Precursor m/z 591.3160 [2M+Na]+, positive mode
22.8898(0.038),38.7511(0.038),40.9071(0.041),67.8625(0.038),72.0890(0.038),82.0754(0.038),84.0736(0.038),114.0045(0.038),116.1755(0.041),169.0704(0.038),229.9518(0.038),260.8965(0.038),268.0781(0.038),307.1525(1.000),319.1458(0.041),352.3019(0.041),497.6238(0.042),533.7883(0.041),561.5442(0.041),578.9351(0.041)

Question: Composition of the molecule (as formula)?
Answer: C16H20N4O
Question: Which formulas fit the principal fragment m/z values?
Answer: 307.1525 C16H20N4NaO+
Question: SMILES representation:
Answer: CN1CCCN(Cc2ccn(-c3ccccc3)n2)CC1=O
Question: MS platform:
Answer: Bruker timsTOF Pro 2
Question: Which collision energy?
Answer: 20 eV
Question: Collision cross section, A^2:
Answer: 222.9
